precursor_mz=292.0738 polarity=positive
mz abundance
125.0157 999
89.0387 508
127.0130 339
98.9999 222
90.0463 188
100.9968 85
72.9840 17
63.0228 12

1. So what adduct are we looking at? [M+H]+
2. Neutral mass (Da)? 291.0662
3. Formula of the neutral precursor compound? C15H14ClNO3
4. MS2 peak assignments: 125.0157 C7H6Cl+, 90.0463 C7H6+, 89.0387 C7H5+
5. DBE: 9
6. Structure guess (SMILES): CCOc1ncccc1C(=O)OCc1ccc(Cl)cc1
7. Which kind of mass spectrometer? Bruker timsTOF Pro 2
8. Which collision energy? 60 eV
9. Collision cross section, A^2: 167.0
